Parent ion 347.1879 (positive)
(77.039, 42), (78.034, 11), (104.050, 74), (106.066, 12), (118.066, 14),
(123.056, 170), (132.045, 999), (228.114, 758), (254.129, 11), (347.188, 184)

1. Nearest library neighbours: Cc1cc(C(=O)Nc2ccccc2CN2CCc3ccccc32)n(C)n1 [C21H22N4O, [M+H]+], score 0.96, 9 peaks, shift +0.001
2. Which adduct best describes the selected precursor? [M+H-H2O]+
3. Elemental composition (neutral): C21H24N4O2
4. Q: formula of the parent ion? C21H23N4O+
5. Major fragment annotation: 228.114 C13H14N3O+, 132.045 C8H6NO+, 104.050 C7H6N+, 77.039 C6H5+
6. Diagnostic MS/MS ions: 77.039 = phenyl
7. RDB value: 12
8. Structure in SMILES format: CCN(CC(=O)Nc1cccc(NC(C)=O)c1)Cc1ccc2[nH]ccc2c1
9. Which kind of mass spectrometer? Bruker timsTOF Pro 2
10. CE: 20/40/60 eV combined
11. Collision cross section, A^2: 182.7
